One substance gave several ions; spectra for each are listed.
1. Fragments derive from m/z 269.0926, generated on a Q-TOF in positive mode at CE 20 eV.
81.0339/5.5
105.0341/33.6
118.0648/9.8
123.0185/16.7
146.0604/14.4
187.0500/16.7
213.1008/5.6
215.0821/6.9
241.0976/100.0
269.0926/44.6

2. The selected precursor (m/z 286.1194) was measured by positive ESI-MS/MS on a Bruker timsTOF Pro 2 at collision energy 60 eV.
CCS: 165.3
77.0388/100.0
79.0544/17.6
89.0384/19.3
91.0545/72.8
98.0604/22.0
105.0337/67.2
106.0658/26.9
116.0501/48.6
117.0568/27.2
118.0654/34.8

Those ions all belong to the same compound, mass 285.1119 from 269.0926 as [M+H-NH3]+; 285.1121 from 286.1194 as [M+H]+.
Question: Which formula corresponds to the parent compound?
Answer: C15H15N3O3
Question: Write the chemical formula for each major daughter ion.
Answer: from the [M+H-NH3]+ precursor, 241.0976 C14H13N2O2+; 187.0500 C10H7N2O2+; 146.0604 C9H8NO+; 123.0185 C5H3N2O2+; 118.0648 C8H8N+
Question: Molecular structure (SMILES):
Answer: NC(=O)C1CCC1C(=O)Nc1cc(-c2ccccc2)on1
